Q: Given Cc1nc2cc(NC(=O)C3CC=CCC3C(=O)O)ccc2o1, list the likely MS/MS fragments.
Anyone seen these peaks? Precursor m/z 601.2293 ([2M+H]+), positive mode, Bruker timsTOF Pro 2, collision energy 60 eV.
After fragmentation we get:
118.1227 / 3
147.0568 / 10 C8H7N2O+
175.0511 / 27 C9H7N2O2+
283.1086 / 100 C16H15N2O3+
Collision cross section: 227.6
